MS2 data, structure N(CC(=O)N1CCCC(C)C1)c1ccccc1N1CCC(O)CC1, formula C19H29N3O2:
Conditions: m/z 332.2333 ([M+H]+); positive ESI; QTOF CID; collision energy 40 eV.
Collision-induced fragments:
m/z	119.061	120.069	121.076	133.077	139.057	147.092	149.108	161.108	173.108	187.124	205.134	332.233
I	186	165	119	430	93	72	113	838	75	999	523	69
